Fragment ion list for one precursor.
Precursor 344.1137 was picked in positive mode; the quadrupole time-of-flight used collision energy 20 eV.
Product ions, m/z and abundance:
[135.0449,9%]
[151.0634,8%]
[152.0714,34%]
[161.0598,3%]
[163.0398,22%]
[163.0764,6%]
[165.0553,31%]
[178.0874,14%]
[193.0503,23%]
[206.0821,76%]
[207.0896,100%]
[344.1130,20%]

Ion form [M+H]+; neutral M computed as 344.1137 - 1.0073 = 343.1064.
Of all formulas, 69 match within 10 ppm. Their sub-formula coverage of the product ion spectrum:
C11H17N7O4S +0.4 ppm, 100%
C15H18FNO7 -0.9 ppm, 100%
C18H17NO6 +2.4 ppm, 100%
Fragment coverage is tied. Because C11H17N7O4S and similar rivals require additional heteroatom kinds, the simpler C18H17NO6 is chosen (+2.4 ppm; RDBE 11).
Annotated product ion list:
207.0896 C11H13NO3+, loss of C7H5O3
206.0821 C11H12NO3+, loss of C7H6O3
193.0503 C10H9O4+, loss of C8H9NO2
165.0553 C9H9O3+, loss of C9H9NO3
152.0714 C8H10NO2+, loss of C10H8O4
Q: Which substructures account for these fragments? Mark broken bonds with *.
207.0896 *C(C)C(=O)Nc1ccc2c(c1)OCCO2
206.0821 *C(C)C(=O)Nc1ccc2c(c1)OCCO2
193.0503 *C(=O)C(C)Oc1ccc2c(c1)OCO2
165.0553 *C(C)Oc1ccc2c(c1)OCO2
Which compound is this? 2-(1,3-dioxaindan-5-yloxy)-N-(2,3-dihydro-1,4-benzodioxin-6-yl)propanamide, C18H17NO6, SMILES CC(Oc1ccc2c(c1)OCO2)C(=O)Nc1ccc2c(c1)OCCO2.
